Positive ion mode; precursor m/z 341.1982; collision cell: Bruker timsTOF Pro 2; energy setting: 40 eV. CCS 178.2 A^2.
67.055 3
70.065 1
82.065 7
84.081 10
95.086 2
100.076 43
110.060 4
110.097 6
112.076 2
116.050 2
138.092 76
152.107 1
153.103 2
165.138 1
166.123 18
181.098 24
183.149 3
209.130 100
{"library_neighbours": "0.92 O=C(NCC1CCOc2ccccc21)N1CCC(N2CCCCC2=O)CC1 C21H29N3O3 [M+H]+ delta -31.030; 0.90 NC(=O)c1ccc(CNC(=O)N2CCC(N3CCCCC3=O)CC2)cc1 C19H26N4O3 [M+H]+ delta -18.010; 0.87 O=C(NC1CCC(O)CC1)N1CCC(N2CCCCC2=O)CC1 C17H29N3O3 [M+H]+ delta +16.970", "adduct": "[M+H]+", "formula": "C19H24N4O2", "precursor_ion": "C19H25N4O2+", "fragments": "209.130 C11H17N2O2+, 138.092 C8H12NO+, 100.076 C5H10NO+", "name": "N-[(3-cyanophenyl)methyl]-2-oxo-[1,4'-bipiperidine]-1'-carboxamide", "smiles": "N#Cc1cccc(CNC(=O)N2CCC(N3CCCCC3=O)CC2)c1"}
